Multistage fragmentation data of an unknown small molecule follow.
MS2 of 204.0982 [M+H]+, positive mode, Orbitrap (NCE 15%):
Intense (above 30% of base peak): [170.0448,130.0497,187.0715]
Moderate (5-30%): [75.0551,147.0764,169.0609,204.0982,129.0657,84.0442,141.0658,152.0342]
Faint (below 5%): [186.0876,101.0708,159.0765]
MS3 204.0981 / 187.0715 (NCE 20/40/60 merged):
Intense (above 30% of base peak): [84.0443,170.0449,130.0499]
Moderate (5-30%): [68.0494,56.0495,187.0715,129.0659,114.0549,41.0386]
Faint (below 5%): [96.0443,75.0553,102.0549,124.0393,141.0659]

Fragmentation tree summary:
C7H14N3O4+, minus H3N gives C7H11N2O4+
Q: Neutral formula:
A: C7H13N3O4
Q: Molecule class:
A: Organic acids and derivatives > Carboxylic acids and derivatives > Amino acids, peptides, and analogues
Q: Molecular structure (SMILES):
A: NCC(=O)NC(CCC(N)=O)C(=O)O
Q: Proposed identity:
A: Glycyl-l-glutamine
